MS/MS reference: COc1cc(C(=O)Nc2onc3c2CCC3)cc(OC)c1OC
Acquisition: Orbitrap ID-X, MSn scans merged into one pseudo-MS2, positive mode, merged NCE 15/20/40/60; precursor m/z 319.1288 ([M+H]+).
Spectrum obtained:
30-100%: 195.0651 [C10H11O4+]
5-30%: 53.0385	77.0384 [C6H5+]	79.0541	80.0493 [C5H6N+]	81.0334	95.0490	108.0442 [C6H6NO+]	139.0753 [C8H11O2+]	152.0467 [C8H8O3+]	167.0702 [C9H11O3+]	319.1284 [C16H19N2O5+]
